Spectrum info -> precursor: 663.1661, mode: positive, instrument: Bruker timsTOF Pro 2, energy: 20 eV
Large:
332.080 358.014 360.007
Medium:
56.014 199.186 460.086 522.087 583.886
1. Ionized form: [2M+H]+
2. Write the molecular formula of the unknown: C16H14FN3O2S
3. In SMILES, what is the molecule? N#Cc1cc(F)ccc1CN1CCc2ccc(S(N)(=O)=O)cc21
